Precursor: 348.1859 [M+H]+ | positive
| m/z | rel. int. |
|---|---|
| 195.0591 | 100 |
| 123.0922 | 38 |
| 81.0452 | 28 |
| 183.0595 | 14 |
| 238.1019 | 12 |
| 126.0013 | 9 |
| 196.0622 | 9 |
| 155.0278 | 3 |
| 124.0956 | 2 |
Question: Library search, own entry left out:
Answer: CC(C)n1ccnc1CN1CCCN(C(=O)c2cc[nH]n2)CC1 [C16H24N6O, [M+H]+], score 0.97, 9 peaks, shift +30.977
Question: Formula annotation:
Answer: C17H25N5OS
Question: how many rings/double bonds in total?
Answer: 8
Question: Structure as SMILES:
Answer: Cc1nc(C(=O)N2CCCN(Cc3nccn3C(C)C)CC2)cs1
Question: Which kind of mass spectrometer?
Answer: Bruker timsTOF Pro 2
Question: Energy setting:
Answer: 40 eV
Question: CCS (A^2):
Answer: 182.0
